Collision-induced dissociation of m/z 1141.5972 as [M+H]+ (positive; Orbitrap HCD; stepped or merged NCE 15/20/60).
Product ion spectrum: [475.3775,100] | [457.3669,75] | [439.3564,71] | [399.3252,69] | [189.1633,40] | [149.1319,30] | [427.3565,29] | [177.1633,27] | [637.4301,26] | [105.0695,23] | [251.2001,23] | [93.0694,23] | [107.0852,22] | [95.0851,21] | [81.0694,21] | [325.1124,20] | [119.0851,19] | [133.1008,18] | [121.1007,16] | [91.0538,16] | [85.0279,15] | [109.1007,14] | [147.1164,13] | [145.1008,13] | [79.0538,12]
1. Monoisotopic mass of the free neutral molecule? 1140.5928
2. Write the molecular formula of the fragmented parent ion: C54H93O25+
3. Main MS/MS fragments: 325.1124 C12H21O10+; 85.0279 C4H5O2+
4. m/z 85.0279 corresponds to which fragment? C4H5O2+
5. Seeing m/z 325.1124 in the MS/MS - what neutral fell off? C42H72O15
6. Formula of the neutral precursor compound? C54H92O25
7. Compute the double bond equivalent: 9
8. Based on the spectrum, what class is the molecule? Lipids and lipid-like molecules / Prenol lipids
9. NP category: Terpenoids; Triterpenoids; Oleanane triterpenoids
10. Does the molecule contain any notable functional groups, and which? alcohol, glycoside
11. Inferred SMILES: CC(COC1OC(CO)C(O)C(O)C1O)C1CCC2(CCC3(C)C(CCC4C5(C)CCC(OC6OC(CO)C(O)C(O)C6OC6OC(CO)C(O)C(O)C6O)C(C)(COC6OC(CO)C(O)C(O)C6O)C5CCC43C)C2O)CO1
12. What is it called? Hosenkoside K
